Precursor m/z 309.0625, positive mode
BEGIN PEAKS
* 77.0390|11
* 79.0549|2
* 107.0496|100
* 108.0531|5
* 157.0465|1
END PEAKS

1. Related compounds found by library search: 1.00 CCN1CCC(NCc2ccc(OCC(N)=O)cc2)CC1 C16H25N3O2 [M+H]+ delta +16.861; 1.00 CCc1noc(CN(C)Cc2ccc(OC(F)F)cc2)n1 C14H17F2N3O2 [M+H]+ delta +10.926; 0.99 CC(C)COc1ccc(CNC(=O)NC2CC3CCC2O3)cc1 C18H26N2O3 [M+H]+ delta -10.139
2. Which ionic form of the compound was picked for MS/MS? [M+H]+
3. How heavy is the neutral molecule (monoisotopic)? 308.0543
4. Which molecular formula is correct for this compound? C13H10F2N4OS
5. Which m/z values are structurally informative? 107.0496 = hydroxybenzyl; 77.0390 = phenyl
6. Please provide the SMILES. FC(F)Oc1ccc(CSc2ncnc3[nH]cnc23)cc1
7. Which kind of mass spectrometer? Bruker timsTOF Pro 2
8. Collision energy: 60 eV
9. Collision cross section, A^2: 171.3
